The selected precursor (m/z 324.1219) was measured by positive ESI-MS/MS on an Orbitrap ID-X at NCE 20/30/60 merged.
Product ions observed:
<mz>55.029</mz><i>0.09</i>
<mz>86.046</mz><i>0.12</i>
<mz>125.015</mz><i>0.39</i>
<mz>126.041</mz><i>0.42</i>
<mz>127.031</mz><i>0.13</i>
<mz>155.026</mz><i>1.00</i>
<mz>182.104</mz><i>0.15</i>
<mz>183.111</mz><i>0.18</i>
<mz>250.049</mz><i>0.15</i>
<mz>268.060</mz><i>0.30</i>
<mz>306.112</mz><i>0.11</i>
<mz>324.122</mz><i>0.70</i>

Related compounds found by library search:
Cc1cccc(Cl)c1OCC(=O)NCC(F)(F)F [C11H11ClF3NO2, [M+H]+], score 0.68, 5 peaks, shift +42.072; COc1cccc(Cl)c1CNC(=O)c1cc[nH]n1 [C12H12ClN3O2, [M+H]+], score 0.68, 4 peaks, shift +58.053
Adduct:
[M+H]+
Which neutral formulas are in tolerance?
C14H18ClN5O2 (-0.9 ppm), C17H19F2NOS (-2.8 ppm), C9H18ClF4N5O (+3.2 ppm), C15H13N7O2 (+4.8 ppm); 28 CHNOPSFCl formulas within 5 ppm
Formula:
C14H18ClN5O2
What's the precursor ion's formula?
C14H19ClN5O2+
The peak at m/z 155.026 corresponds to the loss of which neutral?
C6H11N5O
Structural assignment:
CCCCn1nnc(NC(=O)COc2ccc(Cl)cc2C)n1
